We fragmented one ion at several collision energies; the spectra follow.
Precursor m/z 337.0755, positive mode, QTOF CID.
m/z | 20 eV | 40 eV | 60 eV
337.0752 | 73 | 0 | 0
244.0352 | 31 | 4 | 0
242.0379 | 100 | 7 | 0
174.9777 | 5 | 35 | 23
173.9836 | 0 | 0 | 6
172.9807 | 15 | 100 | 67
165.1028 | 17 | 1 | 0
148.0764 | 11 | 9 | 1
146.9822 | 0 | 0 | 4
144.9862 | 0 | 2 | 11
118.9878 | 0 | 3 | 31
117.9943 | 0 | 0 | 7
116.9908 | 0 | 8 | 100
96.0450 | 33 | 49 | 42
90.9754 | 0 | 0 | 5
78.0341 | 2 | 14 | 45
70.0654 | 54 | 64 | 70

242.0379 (C11H10ClFNO2+) rules the low-energy spectrum, and 116.9908 (C5H3ClF+) rules the high-energy one.
Adduct	[M+H]+
Formula	C16H14ClFN2O3
Smiles	O=C(c1cc(F)cc(Cl)c1O)N1CCC(Oc2ccccn2)C1
